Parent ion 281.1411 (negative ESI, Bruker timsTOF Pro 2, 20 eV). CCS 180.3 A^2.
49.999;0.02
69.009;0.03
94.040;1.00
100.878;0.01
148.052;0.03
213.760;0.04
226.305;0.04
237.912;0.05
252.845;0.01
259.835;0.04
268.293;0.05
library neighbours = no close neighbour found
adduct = [M-H]-
formula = C16H18N4O
fragments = 94.040 C4H4N3-
rdbe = 10
smiles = CC1(C)CC1(NC(=O)Nc1ccnnc1)c1ccccc1
name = 3-(2,2-dimethyl-1-phenylcyclopropyl)-1-(pyridazin-4-yl)urea
